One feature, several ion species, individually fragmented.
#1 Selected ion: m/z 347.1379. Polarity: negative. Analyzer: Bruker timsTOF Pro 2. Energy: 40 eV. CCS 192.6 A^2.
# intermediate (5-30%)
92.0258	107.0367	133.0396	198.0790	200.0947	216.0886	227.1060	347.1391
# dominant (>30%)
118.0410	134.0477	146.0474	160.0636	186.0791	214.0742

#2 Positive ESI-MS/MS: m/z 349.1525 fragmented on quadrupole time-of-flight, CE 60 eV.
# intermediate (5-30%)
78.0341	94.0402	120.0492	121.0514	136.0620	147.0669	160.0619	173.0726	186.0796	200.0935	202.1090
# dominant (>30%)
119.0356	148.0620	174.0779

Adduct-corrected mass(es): 348.1452 from 347.1379 as [M-H]-; 348.1452 from 349.1525 as [M+H]+.
Assigned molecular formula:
C17H16N8O
Peak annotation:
from the [M-H]- precursor, 186.0791 C9H8N5-; 160.0636 C7H6N5-; 146.0474 C6H4N5-; 134.0477 C5H4N5-; 118.0410 C6H4N3-
Best-matching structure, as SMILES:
c1(-c2ccccn2)noc(C2CCN(c3ncnc4nc[nH]c34)CC2)n1
